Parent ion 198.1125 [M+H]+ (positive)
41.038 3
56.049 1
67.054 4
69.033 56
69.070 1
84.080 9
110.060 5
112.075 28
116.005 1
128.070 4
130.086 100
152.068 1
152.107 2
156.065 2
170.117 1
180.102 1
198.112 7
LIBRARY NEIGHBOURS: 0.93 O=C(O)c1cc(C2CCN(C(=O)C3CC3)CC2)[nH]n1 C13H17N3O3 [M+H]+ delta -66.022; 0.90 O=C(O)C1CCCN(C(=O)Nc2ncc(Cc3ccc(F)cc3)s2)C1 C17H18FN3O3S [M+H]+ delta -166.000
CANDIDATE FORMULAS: C10H15NO3 (+0.2 ppm), C8H17F2NS (+1.3 ppm), C5H16ClN5O (+4.5 ppm)
FORMULA: C10H15NO3
FRAGMENTS: 130.086 C6H12NO2+, 112.075 C6H10NO+, 69.033 C4H5O+
GROUPS: carboxylic acid, amide, piperidine
SMILES: O=C(O)C1CCN(C(=O)C2CC2)CC1
INSTRUMENT: Orbitrap ID-X
COLLISION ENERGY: NCE 30
